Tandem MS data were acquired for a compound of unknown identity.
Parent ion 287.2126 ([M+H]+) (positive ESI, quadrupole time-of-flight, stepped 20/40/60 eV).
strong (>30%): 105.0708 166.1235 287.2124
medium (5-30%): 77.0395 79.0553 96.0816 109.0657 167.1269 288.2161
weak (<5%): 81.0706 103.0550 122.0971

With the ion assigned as [M+H]+, the free molecule has mass 287.2126 - 1.0073 = 286.2053.
My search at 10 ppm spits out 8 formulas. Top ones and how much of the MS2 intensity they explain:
C15H27FN2O2 -1.2 ppm, 68%
C18H26N2O +2.8 ppm, 89%
C11H23FN8 +8.2 ppm, 81%
C15H30N2OS -8.9 ppm, 68%
The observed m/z 109.0657 matches C7H9O+, which is contained in C18H26N2O and absent from C11H23FN8.
C18H26N2O is favoured by the fragmentation data (+2.8 ppm; RDBE 7).
Fragment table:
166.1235 C10H16NO+, loss of C8H11N
109.0657 C7H9O+, loss of C11H18N2
105.0708 C8H9+, loss of C10H18N2O
103.0550 C8H7+, loss of C10H20N2O
96.0816 C6H10N+, loss of C12H17NO
79.0553 C6H7+, loss of C12H20N2O
77.0395 C6H5+, loss of C12H22N2O; phenyl
Candidate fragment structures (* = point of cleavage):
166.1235 *C(=O)C1(C2CCN(C)CC2)CC1
105.0708 *C(C)c1ccccc1
103.0550 *C(C)c1ccccc1
96.0816 *C1CCN(C)CC1
ID: C1CN(C)CCC1C1(C(=O)NC(C)c2ccccc2)CC1  FORMULA: C18H26N2O
